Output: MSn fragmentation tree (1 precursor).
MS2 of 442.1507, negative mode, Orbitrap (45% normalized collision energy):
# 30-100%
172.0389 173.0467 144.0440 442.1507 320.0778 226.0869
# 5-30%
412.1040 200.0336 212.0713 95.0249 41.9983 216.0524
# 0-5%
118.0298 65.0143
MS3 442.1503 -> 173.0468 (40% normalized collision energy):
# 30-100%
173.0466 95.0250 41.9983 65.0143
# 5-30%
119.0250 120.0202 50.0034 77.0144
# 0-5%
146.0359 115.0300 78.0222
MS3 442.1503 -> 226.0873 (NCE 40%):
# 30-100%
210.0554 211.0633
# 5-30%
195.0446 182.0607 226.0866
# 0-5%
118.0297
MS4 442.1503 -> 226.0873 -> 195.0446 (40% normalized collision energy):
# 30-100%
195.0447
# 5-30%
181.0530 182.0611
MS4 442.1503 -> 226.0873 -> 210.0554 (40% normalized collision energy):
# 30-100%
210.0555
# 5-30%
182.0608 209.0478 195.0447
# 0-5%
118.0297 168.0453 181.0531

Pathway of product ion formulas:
C24H20N5O4- -(C16H15NO3)-> C8H5N4O-
C24H20N5O4- -(C10H8N4O2)-> C14H12NO2- -(CH5N)-> C13H7O2-
C24H20N5O4- -(C10H8N4O2)-> C14H12NO2- -(CH4)-> C13H8NO2-
Which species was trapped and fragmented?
[M-H]-
What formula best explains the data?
C24H21N5O4
Class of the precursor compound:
Diphenylmethanes
Please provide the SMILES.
c1cc(C(NC(=O)c2cnc(-c3cccnn3)[nH]c2=O)c2ccc(OC)cc2)ccc1OC
